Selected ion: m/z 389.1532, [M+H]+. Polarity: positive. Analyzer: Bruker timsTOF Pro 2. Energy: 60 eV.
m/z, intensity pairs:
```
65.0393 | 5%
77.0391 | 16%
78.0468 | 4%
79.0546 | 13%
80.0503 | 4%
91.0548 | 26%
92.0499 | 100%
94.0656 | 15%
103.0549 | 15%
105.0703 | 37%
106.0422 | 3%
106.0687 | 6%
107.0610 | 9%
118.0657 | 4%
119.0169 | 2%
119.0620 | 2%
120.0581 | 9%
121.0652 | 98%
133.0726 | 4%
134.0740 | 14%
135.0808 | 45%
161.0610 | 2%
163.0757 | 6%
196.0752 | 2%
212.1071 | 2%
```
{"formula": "C20H24N2O4S", "smiles": "C(Cc1cccc(OC)c1)C(=O)N(Cc1cccnc1)C1CCS(=O)(=O)C1", "name": "N-(1,1-dioxo-1lambda6-thiolan-3-yl)-3-(3-methoxyphenyl)-N-[(pyridin-3-yl)methyl]propanamide"}
